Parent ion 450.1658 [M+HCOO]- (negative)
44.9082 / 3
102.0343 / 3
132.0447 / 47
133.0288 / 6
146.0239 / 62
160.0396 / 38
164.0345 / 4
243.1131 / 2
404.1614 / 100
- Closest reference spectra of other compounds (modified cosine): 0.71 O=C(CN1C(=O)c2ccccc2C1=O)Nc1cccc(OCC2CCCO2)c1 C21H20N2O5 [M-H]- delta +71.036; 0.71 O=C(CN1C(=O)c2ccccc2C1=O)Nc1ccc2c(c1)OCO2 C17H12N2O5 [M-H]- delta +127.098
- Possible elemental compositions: C17H32N3O2PS2 (+0.6 ppm), C20H27ClF3NO2 (-1.6 ppm), C15H24F5N3O4 (-2.7 ppm), C23H23N3O4 (-3.1 ppm), C11H29ClFN9S2 (+4.0 ppm); 61 CHNOPSFCl formulas within 5 ppm
- Empirical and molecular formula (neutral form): C23H23N3O4
- Which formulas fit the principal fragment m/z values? 404.1614 C23H22N3O4-, 160.0396 C9H6NO2-, 146.0239 C8H4NO2-, 133.0288 C8H5O2-, 132.0447 C8H6NO-
- SMILES: CC(C)CN1C(=O)CCc2cc(NC(=O)CN3C(=O)c4ccccc4C3=O)ccc21
- Which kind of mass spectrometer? Orbitrap ID-X
- Collision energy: stepped or merged NCE 15/20/60
